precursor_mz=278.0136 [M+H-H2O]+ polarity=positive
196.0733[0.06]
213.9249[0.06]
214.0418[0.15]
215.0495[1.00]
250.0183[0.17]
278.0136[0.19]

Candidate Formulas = C6H10F4N3O2PS (+0.5 ppm), C14H11Cl2NO2 (+0.7 ppm), C13H11ClNO3P (+1.3 ppm), C8H6ClN9S (+4.6 ppm); 27 CHNOPSFCl formulas within 5 ppm
Formula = C14H11Cl2NO2
Neutral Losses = CO (carbon monoxide) to 250.0183
Rdbe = 9
Smiles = O=C(O)Cc1ccccc1Nc1c(Cl)cccc1Cl
Name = diclofenac
Instrument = Orbitrap ID-X
Collision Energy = NCE 20%
